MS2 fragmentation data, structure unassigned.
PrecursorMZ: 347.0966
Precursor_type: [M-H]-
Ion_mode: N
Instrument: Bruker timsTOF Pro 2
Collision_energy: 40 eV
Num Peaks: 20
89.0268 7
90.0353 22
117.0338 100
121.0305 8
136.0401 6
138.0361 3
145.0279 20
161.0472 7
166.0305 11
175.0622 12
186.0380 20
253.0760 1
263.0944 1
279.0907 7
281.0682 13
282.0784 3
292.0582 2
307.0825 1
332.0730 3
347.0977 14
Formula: C16H14F2N4O3
Name: N-{[4-(difluoromethoxy)-3-methoxyphenyl]methyl}-1H-1,2,3-benzotriazole-5-carboxamide
Smiles: COc1cc(CNC(=O)c2ccc3[nH]nnc3c2)ccc1OC(F)F
